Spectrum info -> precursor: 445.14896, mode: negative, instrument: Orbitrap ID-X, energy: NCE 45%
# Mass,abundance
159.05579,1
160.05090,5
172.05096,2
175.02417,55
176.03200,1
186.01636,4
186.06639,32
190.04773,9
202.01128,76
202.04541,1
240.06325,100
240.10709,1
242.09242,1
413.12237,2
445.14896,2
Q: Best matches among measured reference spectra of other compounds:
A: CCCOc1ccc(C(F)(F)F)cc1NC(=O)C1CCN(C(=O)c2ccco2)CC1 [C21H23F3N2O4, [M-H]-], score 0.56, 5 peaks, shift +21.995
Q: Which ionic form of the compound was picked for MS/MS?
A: [M-H]-
Q: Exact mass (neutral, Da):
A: 446.1566
Q: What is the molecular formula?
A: C22H21F3N4O3
Q: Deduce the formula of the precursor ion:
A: C22H20F3N4O3-
Q: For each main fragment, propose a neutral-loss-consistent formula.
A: 186.06639 C10H8N3O-, 160.05090 C8H6N3O-
Q: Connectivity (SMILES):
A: COc1ccc(C(F)(F)F)cc1NC(=O)C1CCCN(c2ccc(-c3ccco3)nn2)C1
